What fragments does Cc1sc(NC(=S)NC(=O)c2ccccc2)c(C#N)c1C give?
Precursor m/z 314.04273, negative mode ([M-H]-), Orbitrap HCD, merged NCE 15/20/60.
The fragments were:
41.99799,27%;57.97510,5%;120.04482,73%;124.02193,36%;151.03278,100%;
176.02792,7%;255.05891,7%;314.04176,21%
